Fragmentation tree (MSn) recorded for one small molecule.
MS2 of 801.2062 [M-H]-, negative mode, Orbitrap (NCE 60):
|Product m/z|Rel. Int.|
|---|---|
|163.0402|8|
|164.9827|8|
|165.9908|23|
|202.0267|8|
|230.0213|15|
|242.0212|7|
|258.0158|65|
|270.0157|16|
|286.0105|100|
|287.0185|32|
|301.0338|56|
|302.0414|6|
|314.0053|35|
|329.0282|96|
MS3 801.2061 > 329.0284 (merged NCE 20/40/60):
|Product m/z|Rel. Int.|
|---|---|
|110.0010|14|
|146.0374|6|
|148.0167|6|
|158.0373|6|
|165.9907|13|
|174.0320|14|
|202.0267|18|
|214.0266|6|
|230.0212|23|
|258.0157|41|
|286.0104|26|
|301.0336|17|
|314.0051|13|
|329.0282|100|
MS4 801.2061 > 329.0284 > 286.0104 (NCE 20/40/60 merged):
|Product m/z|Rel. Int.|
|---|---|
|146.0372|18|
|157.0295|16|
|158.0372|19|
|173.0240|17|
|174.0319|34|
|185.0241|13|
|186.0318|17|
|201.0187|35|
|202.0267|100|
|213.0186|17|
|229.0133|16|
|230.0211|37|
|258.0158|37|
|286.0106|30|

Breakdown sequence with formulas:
C34H41O22- -(C18H32O14)-> C16H9O8- -(C2H3O)-> C14H6O7-
Suggest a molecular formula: C34H42O22
Can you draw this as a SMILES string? COc1cc(-c2oc3cc(O)c(OC)c(O)c3c(=O)c2OC2OC(COC3OC(CO)C(O)C(O)C3O)C(O)C(O)C2OC2OCC(O)(CO)C2O)ccc1O
Which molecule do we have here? 3-O-[b-D-Apiofuranosyl-(1-2)-[b-D-glucopyranosyl-(
Anyone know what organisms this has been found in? Spinacia oleracea
